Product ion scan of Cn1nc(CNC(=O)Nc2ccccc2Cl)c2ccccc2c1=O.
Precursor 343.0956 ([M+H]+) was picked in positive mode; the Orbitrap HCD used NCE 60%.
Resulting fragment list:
116.0491 98
118.0647 130
144.0440 129
145.0518 253
145.0756 253
146.0596 999
155.0599 778
173.0707 843
